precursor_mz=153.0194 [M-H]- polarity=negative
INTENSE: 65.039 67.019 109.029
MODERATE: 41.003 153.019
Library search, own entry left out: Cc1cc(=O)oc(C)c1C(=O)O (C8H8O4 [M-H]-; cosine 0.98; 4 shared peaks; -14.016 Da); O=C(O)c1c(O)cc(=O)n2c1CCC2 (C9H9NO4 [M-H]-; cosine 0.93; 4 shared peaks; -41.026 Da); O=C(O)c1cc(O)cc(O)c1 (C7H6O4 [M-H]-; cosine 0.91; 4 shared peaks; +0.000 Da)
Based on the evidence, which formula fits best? C7H6O4
Which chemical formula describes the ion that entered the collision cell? C7H5O4-
Fragment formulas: 109.029 C6H5O2-; 65.039 C5H5-
Anyone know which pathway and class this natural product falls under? Shikimates and Phenylpropanoids / Phenolic acids (C6-C1)
Structure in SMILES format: c1cc(O)cc(O)c1C(=O)O
Which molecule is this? 2,4-dihydroxybenzoic acid
Instrument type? Orbitrap ID-X
Collision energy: 30% (normalized)
